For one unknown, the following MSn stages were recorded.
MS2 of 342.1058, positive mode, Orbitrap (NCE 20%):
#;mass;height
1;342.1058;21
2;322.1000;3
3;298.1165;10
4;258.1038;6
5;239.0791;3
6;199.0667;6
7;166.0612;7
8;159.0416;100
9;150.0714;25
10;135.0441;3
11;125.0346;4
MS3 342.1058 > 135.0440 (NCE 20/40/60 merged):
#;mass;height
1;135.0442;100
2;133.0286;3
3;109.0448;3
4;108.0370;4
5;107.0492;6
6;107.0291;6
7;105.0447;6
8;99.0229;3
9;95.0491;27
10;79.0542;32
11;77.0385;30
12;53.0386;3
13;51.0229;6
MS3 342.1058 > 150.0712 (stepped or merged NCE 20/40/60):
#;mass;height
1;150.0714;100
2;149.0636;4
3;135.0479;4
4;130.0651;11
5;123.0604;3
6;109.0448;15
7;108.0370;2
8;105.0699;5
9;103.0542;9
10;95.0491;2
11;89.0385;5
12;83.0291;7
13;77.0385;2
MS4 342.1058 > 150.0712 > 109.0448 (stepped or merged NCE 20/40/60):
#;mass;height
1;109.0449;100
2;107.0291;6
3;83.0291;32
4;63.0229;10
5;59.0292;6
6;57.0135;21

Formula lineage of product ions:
C15H15F3N3O3+ -(C6H6F2N2O3)-> C9H9FN+ -(C2H3N)-> C7H6F+
Adduct: [M+H]+
Which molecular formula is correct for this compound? C15H14F3N3O3
Putative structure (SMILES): CN(Cc1ccccc1C(F)(F)F)C(=O)Cn1cc(C(=O)O)cn1
